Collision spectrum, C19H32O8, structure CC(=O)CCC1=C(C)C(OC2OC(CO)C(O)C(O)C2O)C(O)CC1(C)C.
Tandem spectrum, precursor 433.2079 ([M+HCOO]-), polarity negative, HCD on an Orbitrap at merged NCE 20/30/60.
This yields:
tall (over 30%):
44.998 387.200
medium (5 to 30%):
59.014 71.014 73.029 85.029 101.024 113.024 159.030 161.046 433.205
short (up to 5%):
43.019 55.019 57.034 83.014 89.024 99.009 143.035 225.149
